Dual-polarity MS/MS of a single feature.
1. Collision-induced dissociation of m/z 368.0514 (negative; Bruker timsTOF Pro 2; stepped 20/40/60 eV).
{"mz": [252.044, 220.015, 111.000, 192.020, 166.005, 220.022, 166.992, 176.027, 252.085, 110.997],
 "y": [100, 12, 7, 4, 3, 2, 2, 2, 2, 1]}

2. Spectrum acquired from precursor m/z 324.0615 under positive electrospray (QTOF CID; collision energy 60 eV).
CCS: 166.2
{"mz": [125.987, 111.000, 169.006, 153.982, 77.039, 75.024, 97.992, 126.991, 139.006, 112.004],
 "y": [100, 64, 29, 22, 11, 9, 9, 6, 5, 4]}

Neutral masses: 323.0532 from 368.0514 as [M+HCOO]-, 323.0542 from 324.0615 as [M+H]+.
Which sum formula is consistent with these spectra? C13H13ClF3NO3
Base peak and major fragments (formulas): from the [M+H]+ precursor, 169.006 C8H6ClO2+; 153.982 C7H3ClO2+; 125.987 C6H3ClO+; 111.000 C6H4Cl+; 75.024 C3H4FO+
Proposed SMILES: COc1ccc(Cl)cc1C(=O)N1CCC(O)(C(F)(F)F)C1
